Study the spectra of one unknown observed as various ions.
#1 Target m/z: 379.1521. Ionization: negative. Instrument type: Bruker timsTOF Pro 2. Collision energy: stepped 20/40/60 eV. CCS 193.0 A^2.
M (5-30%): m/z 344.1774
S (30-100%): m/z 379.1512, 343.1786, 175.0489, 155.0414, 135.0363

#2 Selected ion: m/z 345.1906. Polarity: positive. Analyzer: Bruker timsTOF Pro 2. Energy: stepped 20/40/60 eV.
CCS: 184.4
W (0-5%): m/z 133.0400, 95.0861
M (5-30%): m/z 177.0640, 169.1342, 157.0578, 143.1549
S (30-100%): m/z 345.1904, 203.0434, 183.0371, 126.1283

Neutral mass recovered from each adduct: 344.1827 from 379.1521 as [M+Cl]-, 344.1833 from 345.1906 as [M+H]+.
Formula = C16H23F3N4O
Fragments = from the [M+H]+ precursor, 203.0434 C8H6F3N2O+; 183.0371 C8H5F2N2O+; 169.1342 C9H17N2O+; 143.1549 C8H19N2+; 126.1283 C8H16N+
Smiles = Cc1cc(NC(=O)NCC2CCCCN(C)C2)cnc1C(F)(F)F
